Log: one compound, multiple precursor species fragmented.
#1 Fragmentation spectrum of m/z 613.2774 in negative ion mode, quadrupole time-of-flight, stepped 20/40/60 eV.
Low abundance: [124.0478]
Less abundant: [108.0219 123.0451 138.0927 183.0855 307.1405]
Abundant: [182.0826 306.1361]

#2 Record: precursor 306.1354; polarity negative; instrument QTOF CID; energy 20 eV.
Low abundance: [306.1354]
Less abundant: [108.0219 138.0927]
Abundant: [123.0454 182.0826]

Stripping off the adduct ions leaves 307.1423 from 613.2774 as [2M-H]-, 307.1427 from 306.1354 as [M-H]-.
FORMULA	C16H21NO5
FRAGMENTS	from the [M-H]- precursor, 182.0826 C9H12NO3-, 138.0927 C8H12NO-, 123.0454 C7H7O2-, 108.0219 C6H4O2-
SMILES	COc1ccccc1OCCC(=O)N1CCCC(C(=O)O)C1
